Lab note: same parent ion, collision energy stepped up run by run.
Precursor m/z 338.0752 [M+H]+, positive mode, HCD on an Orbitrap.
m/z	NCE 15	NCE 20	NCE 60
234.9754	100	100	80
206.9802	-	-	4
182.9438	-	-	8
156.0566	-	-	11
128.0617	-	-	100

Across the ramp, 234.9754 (C11H8BrO+) is the base peak at the low end and 128.0617 (C10H8+) at the high end.
formula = C16H20BrNO2
smiles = CCOCCCNCc1ccc(-c2ccc(Br)cc2)o1
